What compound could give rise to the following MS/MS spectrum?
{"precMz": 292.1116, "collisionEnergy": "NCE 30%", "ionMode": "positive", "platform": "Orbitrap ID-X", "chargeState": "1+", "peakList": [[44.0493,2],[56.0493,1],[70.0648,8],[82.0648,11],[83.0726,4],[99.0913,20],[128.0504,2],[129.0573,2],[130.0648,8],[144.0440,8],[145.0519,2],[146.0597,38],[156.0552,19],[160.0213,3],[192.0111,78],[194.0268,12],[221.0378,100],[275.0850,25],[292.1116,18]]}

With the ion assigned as [M+H]+, the free molecule has mass 292.1116 - 1.0073 = 291.1043.
How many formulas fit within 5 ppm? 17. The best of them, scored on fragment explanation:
C6H19ClFN7OS -0.4 ppm, 75%
C8H16F3N3O5 +0.4 ppm, 74%
C14H17N3O2S +0.6 ppm, 100%
C9H20F3N3S2 -2.6 ppm, 73%
C9H18ClN7S +3.5 ppm, 83%
C14H17N3O2S (+0.6 ppm, RDBE 8) gives the best fit to the product ions.
The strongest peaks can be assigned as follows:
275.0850 C14H15N2O2S+, loss of ammonia (H3N)
221.0378 C10H9N2O2S+, loss of C4H9N
194.0268 C9H8NO2S+, loss of C5H10N2
192.0111 C9H6NO2S+, loss of C5H12N2
99.0913 C5H11N2+, loss of C9H7NO2S
82.0648 C5H8N+, loss of C9H10N2O2S
70.0648 C4H8N+, loss of C10H10N2O2S
Bond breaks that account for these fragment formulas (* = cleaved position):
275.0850 *C1CCN(S(=O)(=O)c2cccc3cnccc23)CC1
194.0268 *S(=O)(=O)c1cccc2cnccc12
192.0111 *S(=O)(=O)c1cccc2cnccc12
99.0913 *N1CCC(N)CC1
Compound: NC1CCN(S(=O)(=O)c2cccc3cnccc23)CC1; Formula: C14H17N3O2S
